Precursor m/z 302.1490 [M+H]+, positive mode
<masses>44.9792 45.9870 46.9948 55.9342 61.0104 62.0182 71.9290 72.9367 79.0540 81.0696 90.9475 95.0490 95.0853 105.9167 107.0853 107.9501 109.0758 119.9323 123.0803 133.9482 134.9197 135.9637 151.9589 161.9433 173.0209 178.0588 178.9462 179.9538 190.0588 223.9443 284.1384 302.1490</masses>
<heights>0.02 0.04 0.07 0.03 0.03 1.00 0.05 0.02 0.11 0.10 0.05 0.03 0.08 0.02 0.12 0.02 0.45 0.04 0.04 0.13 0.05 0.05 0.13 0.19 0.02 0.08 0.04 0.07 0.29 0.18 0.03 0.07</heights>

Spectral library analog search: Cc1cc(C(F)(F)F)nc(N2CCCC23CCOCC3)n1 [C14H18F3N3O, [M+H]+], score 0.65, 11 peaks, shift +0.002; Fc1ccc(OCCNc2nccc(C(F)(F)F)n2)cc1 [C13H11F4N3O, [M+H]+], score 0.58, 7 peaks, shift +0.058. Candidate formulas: C8H23N5O5S (-0.9 ppm), C16H22ClF2N (+2.8 ppm), C16H19N3O3 (-3.0 ppm); 14 CHNOPSFCl formulas within 5 ppm. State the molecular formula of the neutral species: C16H19N3O3. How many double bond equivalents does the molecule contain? 9. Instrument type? Orbitrap ID-X. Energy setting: NCE 30%.
